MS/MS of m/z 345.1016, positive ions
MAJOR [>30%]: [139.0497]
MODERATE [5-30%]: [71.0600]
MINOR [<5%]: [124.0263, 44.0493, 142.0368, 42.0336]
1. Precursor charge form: [M+H]+
2. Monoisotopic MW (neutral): 344.0943
3. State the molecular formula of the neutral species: C16H16N4O3S
4. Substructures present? amide; methoxy; benzene ring; pyrazole; thiazole
5. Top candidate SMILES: COc1cccc(-c2csc(NC(=O)c3cn(C)nc3OC)n2)c1
6. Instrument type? Orbitrap ID-X
7. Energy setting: NCE 60
